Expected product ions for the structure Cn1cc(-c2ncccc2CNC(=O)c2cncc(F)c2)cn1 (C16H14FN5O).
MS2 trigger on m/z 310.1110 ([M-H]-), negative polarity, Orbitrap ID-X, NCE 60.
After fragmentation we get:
strong (>30%): 96.025 [C5H3FN-]
medium (5-30%): 41.998 [CNO-] 50.003 [C3N-] 76.019 [C5H2N-] 131.061
weak (<5%): 171.043
